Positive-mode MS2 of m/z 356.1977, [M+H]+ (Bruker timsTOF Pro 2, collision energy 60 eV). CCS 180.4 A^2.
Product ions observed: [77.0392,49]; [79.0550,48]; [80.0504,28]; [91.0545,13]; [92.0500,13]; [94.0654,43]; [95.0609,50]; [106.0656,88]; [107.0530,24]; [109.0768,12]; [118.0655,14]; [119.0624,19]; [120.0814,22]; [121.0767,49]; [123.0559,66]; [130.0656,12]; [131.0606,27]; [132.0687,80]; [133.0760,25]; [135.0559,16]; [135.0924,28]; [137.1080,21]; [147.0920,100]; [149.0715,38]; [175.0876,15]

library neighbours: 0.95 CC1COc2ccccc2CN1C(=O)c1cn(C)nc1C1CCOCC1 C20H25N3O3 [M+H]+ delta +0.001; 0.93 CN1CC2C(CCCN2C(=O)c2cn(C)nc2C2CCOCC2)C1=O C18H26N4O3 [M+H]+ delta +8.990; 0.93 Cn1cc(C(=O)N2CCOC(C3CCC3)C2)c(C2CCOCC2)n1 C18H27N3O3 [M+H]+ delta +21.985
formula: C20H25N3O3
fragments: 147.0920 C9H11N2+; 132.0687 C8H8N2+; 123.0559 C6H7N2O+; 121.0767 C7H9N2+; 106.0656 C7H8N+; 95.0609 C5H7N2+; 79.0550 C6H7+; 77.0392 C6H5+
diagnostic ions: 77.0392 = phenyl
rdbe: 10
smiles: c12ccccc1OC(C)CN(C(=O)c1cn(C)nc1C1CCOCC1)C2
